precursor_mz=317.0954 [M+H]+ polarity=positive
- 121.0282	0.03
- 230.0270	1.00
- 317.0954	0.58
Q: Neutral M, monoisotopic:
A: 316.0882
Q: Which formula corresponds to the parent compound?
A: C16H16N2O3S
Q: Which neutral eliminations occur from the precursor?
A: C4H9NO (morpholine) to 230.0270
Q: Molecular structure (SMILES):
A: O=C(Nc1ccc(C(=O)N2CCOCC2)cc1)c1cccs1
Q: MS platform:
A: Orbitrap ID-X
Q: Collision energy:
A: 20% (normalized)
